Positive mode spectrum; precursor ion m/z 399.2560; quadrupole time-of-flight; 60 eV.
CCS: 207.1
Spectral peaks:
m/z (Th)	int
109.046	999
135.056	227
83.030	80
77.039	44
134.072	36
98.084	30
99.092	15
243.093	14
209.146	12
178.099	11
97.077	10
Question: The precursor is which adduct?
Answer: [M+H]+
Question: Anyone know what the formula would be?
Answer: C23H31FN4O
Question: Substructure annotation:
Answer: amide, tertiary amine, benzene ring, piperazine, pyrazole, aryl fluoride
Question: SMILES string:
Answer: n1(C(C)(C)C)nc(C(=O)N2CCN(Cc3ccc(F)cc3)CC2C)cc1C1CC1
